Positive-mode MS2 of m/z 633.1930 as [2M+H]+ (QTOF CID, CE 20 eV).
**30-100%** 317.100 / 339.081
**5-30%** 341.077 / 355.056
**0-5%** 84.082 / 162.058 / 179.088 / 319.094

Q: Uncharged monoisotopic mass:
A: 316.0915
Q: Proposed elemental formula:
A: C13H20N2O3S2
Q: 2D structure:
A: CS(=O)(=O)N1CCCC1CNC(=O)CCc1ccsc1
